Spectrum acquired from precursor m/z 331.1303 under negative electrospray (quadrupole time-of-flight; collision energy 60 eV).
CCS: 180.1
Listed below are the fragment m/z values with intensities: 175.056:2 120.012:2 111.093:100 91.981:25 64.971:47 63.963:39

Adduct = [M-H]-
Fragments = 111.093 C6H11N2-, 91.981 CH2NO2S-, 64.971 HO2S-, 63.963 O2S-
Formula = C15H22F2N2O2S
Smiles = O=S(=O)(Cc1ccccc1)NCC1CCN(CC(F)F)CC1
